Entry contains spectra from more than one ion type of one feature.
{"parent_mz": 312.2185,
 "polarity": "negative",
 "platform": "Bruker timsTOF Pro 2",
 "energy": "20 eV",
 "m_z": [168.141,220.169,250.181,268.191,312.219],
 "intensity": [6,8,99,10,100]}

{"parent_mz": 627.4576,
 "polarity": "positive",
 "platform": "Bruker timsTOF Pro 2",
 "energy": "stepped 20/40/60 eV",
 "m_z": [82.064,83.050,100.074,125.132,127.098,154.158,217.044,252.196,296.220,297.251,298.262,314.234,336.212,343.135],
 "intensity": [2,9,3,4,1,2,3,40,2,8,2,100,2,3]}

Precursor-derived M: 313.2258 from 312.2185 as [M-H]-, 313.2252 from 627.4576 as [2M+H]+.
{"formula": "C17H31NO4", "fragments": "from the [M-H]- precursor, 268.191 C15H26NO3-; 250.181 C15H24NO2-; 220.169 C14H22NO-; 168.141 C10H18NO-", "name": "N-{[3-(2-hydroxyethoxy)oxolan-3-yl]methyl}-3,3,5-trimethylcyclohexane-1-carboxamide", "smiles": "C1OCCC1(CNC(=O)C1CC(C)CC(C)(C)C1)OCCO"}
